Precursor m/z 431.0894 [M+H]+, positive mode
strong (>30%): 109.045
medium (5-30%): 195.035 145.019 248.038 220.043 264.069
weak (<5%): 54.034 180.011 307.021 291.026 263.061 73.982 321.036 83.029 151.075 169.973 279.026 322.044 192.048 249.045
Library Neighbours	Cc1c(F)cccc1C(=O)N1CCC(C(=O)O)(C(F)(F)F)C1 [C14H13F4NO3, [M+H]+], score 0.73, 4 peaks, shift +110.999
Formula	C21H19FN2O3S2
Fragments	321.036 C14H13N2O3S2+; 307.021 C13H11N2O3S2+; 291.026 C13H11N2O2S2+; 109.045 C7H6F+
Diagnostic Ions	109.045 = fluorobenzyl
Smiles	COc1ccc(-n2c(SCc3ccccc3F)nc3c(c2=O)SCC3)cc1OC
Instrument	Orbitrap ID-X
Collision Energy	NCE 60
